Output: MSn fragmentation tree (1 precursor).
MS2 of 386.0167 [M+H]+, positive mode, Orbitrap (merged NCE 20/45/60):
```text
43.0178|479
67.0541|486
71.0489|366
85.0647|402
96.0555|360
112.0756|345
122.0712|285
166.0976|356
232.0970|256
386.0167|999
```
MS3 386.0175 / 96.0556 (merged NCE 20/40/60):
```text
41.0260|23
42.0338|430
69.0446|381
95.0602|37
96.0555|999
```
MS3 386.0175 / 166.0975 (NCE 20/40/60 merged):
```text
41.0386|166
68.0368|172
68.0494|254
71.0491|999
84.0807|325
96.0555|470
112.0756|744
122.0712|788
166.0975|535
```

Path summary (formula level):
C14H17BrN3O3S+, minus C10H11BrO3S gives C4H6N3+
C14H17BrN3O3S+, minus C6H5BrO2S gives C8H12N3O+
Q: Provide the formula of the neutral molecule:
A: C14H16BrN3O3S
Q: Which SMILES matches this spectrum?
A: O=S(=O)(Nc1cnn(CC2CCCO2)c1)c1cccc(Br)c1
